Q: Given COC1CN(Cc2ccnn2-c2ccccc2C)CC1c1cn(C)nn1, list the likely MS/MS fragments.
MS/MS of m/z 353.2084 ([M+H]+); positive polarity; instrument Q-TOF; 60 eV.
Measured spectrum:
77.0396 | 37 C6H5+
91.0551 | 82 C7H7+
102.0474 | 48
103.0551 | 74
115.0551 | 129
117.0657 | 320
127.0549 | 209
128.0502 | 90 C9H6N+
129.0585 | 466
130.0657 | 333
131.0733 | 153
142.0655 | 52 C10H8N+
143.0736 | 280
144.0816 | 925
154.0660 | 135 C11H8N+
155.0617 | 271 C10H7N2+
156.0691 | 1000 C10H8N2+
169.0766 | 87 C11H9N2+
170.0842 | 130 C11H10N2+
171.0922 | 454 C11H11N2+
Collision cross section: 181.5
